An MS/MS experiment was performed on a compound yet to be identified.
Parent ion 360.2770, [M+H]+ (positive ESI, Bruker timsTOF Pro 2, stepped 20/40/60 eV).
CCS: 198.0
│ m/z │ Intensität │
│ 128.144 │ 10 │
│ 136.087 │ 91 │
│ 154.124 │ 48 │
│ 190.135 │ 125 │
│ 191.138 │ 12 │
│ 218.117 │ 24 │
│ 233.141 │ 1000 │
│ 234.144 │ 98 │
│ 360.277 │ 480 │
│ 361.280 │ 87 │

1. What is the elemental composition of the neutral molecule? C20H33N5O
2. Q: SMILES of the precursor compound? CCc1cc(N2CCC(NC(=O)N3CCCCC3C(C)C)CC2)ncn1
